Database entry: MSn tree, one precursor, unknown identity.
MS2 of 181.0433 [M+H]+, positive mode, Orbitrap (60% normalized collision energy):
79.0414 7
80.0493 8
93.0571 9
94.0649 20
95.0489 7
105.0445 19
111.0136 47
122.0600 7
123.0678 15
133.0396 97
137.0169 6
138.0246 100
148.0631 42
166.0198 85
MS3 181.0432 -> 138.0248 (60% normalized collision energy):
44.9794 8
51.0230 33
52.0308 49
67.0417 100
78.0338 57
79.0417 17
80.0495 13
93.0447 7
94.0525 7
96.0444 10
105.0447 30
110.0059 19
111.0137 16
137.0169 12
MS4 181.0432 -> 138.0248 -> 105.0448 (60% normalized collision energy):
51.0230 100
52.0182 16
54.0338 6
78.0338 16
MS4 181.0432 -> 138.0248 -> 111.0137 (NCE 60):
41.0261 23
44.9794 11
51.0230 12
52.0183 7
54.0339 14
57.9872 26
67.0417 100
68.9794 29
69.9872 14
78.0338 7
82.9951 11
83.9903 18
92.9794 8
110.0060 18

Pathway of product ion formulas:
C8H9N2OS+ -(C2H3O)-> C6H6N2S+ -(HS)-> C6H5N2+
C8H9N2OS+ -(C2H3O)-> C6H6N2S+ -(CHN)-> C5H5NS+
Question: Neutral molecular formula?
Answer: C8H8N2OS
Question: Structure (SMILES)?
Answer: COc1ccc2[nH]c(=S)[nH]c2c1
